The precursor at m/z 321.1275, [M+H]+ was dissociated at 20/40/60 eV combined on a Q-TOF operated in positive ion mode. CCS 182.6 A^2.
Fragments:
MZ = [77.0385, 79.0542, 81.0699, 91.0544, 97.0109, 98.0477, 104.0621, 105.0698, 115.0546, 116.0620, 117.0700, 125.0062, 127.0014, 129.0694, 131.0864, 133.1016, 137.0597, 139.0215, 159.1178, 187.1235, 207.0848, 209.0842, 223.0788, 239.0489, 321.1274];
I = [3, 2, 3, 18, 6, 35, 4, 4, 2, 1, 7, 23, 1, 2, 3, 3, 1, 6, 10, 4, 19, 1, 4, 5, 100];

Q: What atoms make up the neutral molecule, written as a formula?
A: C16H20N2O3S
Q: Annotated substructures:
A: benzene ring
Q: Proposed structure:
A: Cc1noc(CS(=O)(=O)c2ccc(C3CCCCC3)cc2)n1
